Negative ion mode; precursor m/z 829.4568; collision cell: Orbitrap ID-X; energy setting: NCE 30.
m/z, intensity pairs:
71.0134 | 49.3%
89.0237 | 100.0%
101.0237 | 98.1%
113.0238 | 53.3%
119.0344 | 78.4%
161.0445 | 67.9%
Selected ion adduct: [M+HCOO]-. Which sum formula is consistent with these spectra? C41H68O14. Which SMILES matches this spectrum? CC(C)(O)C1CCC(C)(C2C(O)CC3(C)C4CC(OC5OC(CO)C(O)C(O)C5O)C5C(C)(C)C(OC6OCC(O)C(O)C6O)CCC56CC46CCC23C)O1. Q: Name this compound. Astragaloside IV. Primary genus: Astragalus.
